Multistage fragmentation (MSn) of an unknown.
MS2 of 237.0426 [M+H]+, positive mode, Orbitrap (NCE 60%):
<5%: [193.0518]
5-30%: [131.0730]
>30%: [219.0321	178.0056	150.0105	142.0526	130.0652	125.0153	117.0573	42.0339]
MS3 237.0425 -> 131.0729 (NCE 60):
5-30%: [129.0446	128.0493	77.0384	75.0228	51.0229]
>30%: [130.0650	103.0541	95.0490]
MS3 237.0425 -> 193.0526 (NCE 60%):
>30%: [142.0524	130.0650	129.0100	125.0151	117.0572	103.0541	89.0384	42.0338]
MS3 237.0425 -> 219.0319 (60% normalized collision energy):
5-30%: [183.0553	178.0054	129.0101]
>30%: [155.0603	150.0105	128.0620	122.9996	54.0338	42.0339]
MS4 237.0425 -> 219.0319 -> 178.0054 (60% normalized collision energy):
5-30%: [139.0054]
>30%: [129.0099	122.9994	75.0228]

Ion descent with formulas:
C11H10ClN2O2+ -(CO2)-> C10H10ClN2+
C11H10ClN2O2+ -(H2O)-> C11H8ClN2O+ -(C2H3N)-> C9H5ClNO+
{"formula": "C11H9ClN2O2", "smiles": "Cn1cc(C(=O)O)c(-c2ccccc2Cl)n1"}
